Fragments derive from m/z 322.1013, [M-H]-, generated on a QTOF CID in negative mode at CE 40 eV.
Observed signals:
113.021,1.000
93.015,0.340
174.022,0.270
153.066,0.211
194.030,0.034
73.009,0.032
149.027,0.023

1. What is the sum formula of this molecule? C15H15F2N3O3
2. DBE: 9
3. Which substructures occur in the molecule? amide, benzene ring, aryl fluoride
4. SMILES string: O=C(NCc1nnc(C2CCCOC2)o1)c1cccc(F)c1F
